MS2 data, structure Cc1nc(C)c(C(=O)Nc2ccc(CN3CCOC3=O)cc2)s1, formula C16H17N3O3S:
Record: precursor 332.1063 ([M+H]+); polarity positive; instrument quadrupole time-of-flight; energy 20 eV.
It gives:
100.040 (29), 140.017 (40), 142.013 (2), 245.075 (100), 247.073 (7), 332.106 (23)
